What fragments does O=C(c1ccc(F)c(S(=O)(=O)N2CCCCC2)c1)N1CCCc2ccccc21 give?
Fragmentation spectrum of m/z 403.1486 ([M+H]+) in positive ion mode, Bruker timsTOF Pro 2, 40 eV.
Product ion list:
84.0808, 999
228.0823, 708
270.0600, 660
123.0245, 457
186.9866, 388
403.1485, 283
139.0195, 213
254.0980, 206
250.0542, 108
151.0307, 90
83.0732, 90
226.0659, 82
CCS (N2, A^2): 192.1
